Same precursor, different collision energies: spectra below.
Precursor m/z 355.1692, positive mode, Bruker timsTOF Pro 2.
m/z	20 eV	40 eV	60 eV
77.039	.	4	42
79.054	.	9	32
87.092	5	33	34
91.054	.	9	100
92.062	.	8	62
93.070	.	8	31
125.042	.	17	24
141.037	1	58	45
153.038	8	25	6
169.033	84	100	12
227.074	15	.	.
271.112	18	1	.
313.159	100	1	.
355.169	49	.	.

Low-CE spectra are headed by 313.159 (C15H25N2O3S+); high-CE spectra are headed by 91.054 (C7H7+).
1. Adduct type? [M+H]+
2. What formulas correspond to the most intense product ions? 313.159 C15H25N2O3S+, 271.112 C12H19N2O3S+, 227.074 C11H15O3S+, 169.033 C8H9O2S+, 153.038 C8H9OS+, 141.037 C7H9OS+, 125.042 C7H9S+, 93.070 C7H9+
3. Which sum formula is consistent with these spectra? C17H26N2O4S
4. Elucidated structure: CCCOc1cc(C)c(C)cc1S(=O)(=O)N1CCN(C(C)=O)CC1
